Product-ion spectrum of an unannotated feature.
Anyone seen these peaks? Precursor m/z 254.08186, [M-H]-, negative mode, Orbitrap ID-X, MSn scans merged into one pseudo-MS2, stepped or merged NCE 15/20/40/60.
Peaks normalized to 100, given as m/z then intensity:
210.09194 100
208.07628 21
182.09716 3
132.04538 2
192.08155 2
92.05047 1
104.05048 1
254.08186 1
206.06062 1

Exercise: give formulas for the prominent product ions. 210.09194 C14H12NO-, 208.07628 C14H10NO-. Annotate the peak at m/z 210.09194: C14H12NO-. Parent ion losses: CO2 (carbon dioxide) to 210.09194, CH2O2 (formic acid (or H2O + CO)) to 208.07628. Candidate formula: C15H13NO3. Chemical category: Carbonyl compounds. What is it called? Ketorolac. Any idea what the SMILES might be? O=C(c1ccccc1)c1ccc2n1CCC2C(=O)O.
